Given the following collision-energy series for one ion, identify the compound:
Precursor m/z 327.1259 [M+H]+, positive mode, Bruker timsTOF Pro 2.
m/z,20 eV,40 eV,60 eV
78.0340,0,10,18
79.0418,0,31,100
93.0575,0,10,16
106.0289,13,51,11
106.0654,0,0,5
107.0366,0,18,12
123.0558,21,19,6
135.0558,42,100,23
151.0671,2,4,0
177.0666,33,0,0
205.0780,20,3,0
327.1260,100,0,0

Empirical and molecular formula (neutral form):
C17H15FN4O2
Candidate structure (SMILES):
O=C(NCCc1nc(-c2ccc(C)c(F)c2)no1)c1ccncc1
